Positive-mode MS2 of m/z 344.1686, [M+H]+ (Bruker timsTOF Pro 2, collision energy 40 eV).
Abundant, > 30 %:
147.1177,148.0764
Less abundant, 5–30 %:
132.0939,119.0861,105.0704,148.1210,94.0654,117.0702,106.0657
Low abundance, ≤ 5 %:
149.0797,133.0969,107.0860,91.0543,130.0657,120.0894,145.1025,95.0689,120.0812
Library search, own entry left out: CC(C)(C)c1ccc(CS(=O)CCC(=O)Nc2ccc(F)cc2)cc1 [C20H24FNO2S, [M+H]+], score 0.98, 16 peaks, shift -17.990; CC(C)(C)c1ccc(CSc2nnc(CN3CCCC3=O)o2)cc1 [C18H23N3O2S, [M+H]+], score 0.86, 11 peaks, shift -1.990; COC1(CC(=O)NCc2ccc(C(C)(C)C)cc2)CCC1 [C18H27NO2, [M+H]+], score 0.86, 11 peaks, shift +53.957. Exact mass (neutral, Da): 343.1606. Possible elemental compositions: C18H19F2N5 (+1.4 ppm), C20H25NO2S (+2.1 ppm), C13H28ClFN3O2P (+6.3 ppm), C15H23F2N5S (-8.4 ppm), C16H21N7S (+9.9 ppm); 47 CHNOPSFCl formulas within 10 ppm. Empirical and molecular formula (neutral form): C20H25NO2S. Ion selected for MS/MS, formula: C20H26NO2S+. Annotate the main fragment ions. 148.0764 C9H10NO+, 147.1177 C11H15+, 132.0939 C10H12+. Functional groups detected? amide, benzene ring. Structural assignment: CC(C)(C)c1ccc(CS(=O)CCC(=O)Nc2ccccc2)cc1.
